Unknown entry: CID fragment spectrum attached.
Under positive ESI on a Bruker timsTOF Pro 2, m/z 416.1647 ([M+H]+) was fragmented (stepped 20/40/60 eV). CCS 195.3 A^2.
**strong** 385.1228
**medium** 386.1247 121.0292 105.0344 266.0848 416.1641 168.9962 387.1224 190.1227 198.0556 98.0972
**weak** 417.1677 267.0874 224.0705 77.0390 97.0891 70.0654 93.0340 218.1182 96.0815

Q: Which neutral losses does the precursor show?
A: CH5N (methylamine) to 385.1228
Q: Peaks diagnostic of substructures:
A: 105.0344 = benzoyl, 77.0390 = phenyl
Q: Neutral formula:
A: C21H25N3O4S
Q: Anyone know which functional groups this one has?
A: amide, sulfonamide, benzene ring
Q: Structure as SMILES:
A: c1cc(NC(=O)c2cccc(S(=O)(=O)N3CCCCCC3)c2)ccc1C(=O)NC
Q: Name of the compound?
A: 4-[3-(azepane-1-sulfonyl)benzamido]-N-methylbenzamide
